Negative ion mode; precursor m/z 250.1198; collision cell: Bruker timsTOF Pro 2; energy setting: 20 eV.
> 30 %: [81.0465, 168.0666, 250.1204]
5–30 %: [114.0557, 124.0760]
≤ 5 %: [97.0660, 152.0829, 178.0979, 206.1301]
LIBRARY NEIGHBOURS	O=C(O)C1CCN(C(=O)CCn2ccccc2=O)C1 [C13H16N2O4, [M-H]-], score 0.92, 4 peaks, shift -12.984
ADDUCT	[M-H]-
FORMULA	C12H17N3O3
FRAGMENTS	206.1301 C11H16N3O-, 168.0666 C8H10NO3-, 124.0760 C7H10NO-, 114.0557 C5H8NO2-, 81.0465 C4H5N2-
GROUPS	carboxylic acid; amide; pyrazole
SMILES	Cc1cnn(CCC(=O)NC2CC(C(=O)O)C2)c1
